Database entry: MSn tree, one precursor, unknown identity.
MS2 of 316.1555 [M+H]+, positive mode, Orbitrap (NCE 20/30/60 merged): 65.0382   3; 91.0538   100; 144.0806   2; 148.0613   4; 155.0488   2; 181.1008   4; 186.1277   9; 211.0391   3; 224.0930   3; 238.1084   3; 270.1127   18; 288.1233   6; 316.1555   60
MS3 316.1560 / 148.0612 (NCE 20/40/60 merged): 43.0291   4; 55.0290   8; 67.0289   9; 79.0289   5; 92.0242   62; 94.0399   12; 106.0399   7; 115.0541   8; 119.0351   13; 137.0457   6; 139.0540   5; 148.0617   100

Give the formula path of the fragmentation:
C19H18N5+, minus C13H12 gives C6H6N5+
Elemental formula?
C19H17N5
Q: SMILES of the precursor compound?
N#Cc1cnc(N(Cc2ccccc2)Cc2ccccc2)nc1N
